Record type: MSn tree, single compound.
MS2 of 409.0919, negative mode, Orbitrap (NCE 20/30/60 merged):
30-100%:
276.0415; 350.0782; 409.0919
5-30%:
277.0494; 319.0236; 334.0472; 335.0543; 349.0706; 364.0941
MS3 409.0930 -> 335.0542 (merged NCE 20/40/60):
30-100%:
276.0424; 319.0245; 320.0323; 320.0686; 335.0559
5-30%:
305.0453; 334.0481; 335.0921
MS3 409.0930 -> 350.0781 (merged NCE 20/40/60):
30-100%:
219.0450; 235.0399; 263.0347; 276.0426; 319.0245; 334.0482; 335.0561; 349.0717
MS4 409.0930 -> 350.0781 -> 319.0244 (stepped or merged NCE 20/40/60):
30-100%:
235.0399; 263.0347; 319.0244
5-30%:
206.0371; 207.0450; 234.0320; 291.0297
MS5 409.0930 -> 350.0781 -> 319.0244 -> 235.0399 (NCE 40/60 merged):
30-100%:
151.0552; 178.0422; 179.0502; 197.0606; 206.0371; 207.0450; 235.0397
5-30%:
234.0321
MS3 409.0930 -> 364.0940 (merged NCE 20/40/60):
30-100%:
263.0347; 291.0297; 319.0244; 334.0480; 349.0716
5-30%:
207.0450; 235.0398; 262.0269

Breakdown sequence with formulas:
C22H17O8- -(C3H6O2)-> C19H11O6-
C22H17O8- -(C2H3O2)-> C20H14O6- -(C2H7)-> C18H7O6-
C22H17O8- -(CHO2)-> C21H16O6-
1. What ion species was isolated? [M-H]-
2. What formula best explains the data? C22H18O8
3. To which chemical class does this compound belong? Lignans, neolignans and related compounds / Arylnaphthalene lignans
4. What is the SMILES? COc1cc(-c2c3c(c(O)c4cc5c(cc24)OCO5)COC3=O)cc(OC)c1OC
5. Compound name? Dehydropodophyllotoxin
6. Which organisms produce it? Hernandia ovigera, Hernandia guianensis, Condea verticillata, among others
